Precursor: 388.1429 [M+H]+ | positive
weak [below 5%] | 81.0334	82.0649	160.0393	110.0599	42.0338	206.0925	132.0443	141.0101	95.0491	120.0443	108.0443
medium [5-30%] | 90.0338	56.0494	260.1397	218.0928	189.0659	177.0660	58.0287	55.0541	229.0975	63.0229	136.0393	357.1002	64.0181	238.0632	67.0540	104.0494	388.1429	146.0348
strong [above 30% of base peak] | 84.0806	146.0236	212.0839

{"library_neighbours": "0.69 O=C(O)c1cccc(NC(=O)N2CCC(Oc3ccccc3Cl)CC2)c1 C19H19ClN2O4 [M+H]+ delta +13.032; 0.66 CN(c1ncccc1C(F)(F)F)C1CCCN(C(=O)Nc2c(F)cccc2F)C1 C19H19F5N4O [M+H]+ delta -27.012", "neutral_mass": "387.1350", "formula": "C20H22ClN3O3", "fragments": "260.1397 C14H18N3O2+; 218.0928 C11H12N3O2+; 212.0839 C11H15ClNO+; 189.0659 C10H9N2O2+; 146.0236 C8H4NO2+; 90.0338 C6H4N+; 84.0806 C5H10N+; 56.0494 C3H6N+", "class": "Benzenoids > Benzene and substituted derivatives > N-phenylureas", "groups": "amide; urea; benzene ring; piperidine; aryl chloride", "smiles": "CNC(=O)c1cccc(NC(=O)N2CCC(Oc3ccccc3Cl)CC2)c1", "instrument": "Orbitrap ID-X, MSn scans merged into one pseudo-MS2", "collision_energy": "merged NCE 20/30/40/60"}
